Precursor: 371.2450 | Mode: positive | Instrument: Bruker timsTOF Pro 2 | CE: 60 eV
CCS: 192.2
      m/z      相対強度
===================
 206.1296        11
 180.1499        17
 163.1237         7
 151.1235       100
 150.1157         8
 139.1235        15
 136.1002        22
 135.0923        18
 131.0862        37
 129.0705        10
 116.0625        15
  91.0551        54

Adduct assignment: [M+H]+. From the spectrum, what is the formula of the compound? C21H30N4O2. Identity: N-(4-hydroxy-1-phenylbutyl)-1-methyl-2-(propan-2-yl)-1H,4H,5H,6H,7H-imidazo[4,5-c]pyridine-5-carboxamide. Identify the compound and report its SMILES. CC(C)c1nc2c(n1C)CCN(C(=O)NC(CCCO)c1ccccc1)C2.
